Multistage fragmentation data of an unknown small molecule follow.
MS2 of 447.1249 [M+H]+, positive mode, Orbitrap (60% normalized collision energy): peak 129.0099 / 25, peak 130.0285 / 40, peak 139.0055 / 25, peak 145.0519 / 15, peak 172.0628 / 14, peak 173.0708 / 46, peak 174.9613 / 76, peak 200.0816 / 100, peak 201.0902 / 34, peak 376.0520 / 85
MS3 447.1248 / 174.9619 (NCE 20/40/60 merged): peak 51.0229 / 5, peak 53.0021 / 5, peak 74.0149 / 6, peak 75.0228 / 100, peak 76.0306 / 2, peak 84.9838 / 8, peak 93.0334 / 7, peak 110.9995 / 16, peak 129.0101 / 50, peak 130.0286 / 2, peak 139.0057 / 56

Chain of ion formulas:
C21H24ClN4O3S+, minus C15H20N4O gives C6H4ClO2S+
Assigned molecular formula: C21H23ClN4O3S
2D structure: O=c1c2ccccc2c(CNS(=O)(=O)c2cccc(Cl)c2)nn1CCN1CCCC1
